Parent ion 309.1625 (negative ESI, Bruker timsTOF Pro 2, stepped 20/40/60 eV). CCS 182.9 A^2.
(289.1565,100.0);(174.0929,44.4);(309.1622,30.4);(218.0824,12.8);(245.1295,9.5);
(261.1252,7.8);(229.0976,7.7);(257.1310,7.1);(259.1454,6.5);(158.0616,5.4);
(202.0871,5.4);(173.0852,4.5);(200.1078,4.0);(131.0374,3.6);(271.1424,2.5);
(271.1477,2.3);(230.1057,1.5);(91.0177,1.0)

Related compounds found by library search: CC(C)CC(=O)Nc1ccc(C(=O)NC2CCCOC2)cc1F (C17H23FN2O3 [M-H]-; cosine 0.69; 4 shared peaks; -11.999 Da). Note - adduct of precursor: [M-H]-. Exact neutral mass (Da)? 310.1693. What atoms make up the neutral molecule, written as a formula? C16H23FN2O3. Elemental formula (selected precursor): C16H22FN2O3-. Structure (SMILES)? C(CO)N(CC)C(=O)c1ccc(NC(=O)CC(C)C)c(F)c1.
